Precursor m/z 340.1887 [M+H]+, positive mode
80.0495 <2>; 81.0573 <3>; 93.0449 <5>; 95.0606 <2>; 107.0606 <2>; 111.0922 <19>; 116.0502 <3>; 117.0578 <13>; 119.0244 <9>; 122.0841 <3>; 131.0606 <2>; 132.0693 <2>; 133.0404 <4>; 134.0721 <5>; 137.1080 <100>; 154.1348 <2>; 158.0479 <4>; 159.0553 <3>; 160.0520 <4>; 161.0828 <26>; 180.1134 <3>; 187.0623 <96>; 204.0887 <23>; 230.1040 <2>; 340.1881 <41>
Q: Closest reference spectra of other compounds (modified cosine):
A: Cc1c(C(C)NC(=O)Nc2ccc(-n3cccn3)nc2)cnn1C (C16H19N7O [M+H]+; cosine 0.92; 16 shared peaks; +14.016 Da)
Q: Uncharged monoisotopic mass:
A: 339.1808
Q: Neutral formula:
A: C17H21N7O
Q: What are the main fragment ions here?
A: 204.0887 C9H10N5O+; 187.0623 C9H7N4O+; 161.0828 C8H9N4+; 137.1080 C8H13N2+; 111.0922 C6H11N2+
Q: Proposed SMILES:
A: Cc1nn(C)c(C)c1C(C)NC(=O)Nc1ccc(-n2cccn2)nc1
Q: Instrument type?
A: Bruker timsTOF Pro 2
Q: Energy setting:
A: 20/40/60 eV combined
Q: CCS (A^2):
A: 184.3
